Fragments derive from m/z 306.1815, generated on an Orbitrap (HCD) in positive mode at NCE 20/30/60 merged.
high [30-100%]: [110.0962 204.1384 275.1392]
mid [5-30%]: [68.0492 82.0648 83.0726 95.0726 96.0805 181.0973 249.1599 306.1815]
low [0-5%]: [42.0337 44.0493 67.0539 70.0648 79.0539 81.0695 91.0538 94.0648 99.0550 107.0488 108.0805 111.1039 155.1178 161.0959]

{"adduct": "[M+H]+", "formula": "C16H23N3O3", "smiles": "CNC(=O)NC(=O)CN1CCC(COc2ccccc2)CC1"}
